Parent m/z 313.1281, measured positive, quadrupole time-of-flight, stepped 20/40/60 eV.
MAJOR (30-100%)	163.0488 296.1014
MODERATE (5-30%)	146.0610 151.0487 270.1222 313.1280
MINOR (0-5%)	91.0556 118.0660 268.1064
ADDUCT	[M+H]+
NEUTRAL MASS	312.1198
FORMULA	C14H15F3N4O
SMILES	Cc1cccc(C(N)=O)c1NCc1nccn1CC(F)(F)F
